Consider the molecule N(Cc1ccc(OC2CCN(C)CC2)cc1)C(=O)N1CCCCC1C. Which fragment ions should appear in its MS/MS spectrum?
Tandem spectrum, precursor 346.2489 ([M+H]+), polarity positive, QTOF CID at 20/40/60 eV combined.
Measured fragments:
intense (above 30% of base peak): 98.097 247.145 346.250. moderate (5-30%): 70.066 126.092 192.139. faint (below 5%): 100.112.
